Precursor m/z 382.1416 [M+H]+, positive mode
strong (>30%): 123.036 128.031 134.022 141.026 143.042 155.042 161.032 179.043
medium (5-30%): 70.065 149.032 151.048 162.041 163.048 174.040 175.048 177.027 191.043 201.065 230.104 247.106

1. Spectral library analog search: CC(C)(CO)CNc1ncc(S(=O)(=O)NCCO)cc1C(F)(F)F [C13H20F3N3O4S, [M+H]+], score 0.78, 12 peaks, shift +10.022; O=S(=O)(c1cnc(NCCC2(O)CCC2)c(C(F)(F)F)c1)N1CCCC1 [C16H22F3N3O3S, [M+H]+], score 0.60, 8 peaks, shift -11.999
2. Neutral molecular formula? C15H22F3N3O3S
3. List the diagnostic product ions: 70.065 = pyrrolinium (proline/pyrrolidine immonium)
4. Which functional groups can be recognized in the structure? alcohol; sulfonamide; pyridine; pyrrolidine; trifluoromethyl
5. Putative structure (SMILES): CC(C)(CO)CNc1ncc(S(=O)(=O)N2CCCC2)cc1C(F)(F)F
6. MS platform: Bruker timsTOF Pro 2
7. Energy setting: 60 eV
8. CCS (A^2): 187.8
